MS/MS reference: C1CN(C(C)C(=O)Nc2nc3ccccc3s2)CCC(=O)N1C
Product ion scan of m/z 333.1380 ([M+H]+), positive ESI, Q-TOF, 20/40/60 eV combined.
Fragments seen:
112.077	21	C6H10NO+
113.108	26	C6H13N2+
151.034	3	C7H7N2S+
155.119	100	C8H15N2O+
183.113	3	C9H15N2O2+
315.128	5	C16H19N4OS+
333.138	36	C16H21N4O2S+
CCS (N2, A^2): 171.6
